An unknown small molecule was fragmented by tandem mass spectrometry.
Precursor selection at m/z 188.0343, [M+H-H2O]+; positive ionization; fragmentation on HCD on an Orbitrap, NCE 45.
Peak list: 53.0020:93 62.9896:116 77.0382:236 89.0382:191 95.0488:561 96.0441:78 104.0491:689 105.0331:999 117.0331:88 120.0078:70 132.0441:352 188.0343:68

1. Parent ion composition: C10H6NO3+
2. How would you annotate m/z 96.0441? C5H6NO+
3. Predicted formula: C10H7NO4
4. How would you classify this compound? Organoheterocyclic compounds / Pyridines and derivatives
5. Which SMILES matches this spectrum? O=C(O)c1ccc(-c2ccco2)[nH]c1=O
